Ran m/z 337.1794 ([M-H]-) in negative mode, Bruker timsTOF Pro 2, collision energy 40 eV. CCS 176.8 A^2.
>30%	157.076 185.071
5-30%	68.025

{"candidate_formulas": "C18H22N6O (+3.5 ppm), C14H27FN2O6 (+4.0 ppm), C15H26N6OS (-6.5 ppm); 35 CHNOPSFCl formulas within 10 ppm", "formula": "C18H22N6O", "fragments": "185.071 C11H9N2O-, 157.076 C10H9N2-, 68.025 C2H2N3-", "smiles": "Cc1cccc2[nH]c(CCC(=O)N3CCCC3Cn3cncn3)nc12"}
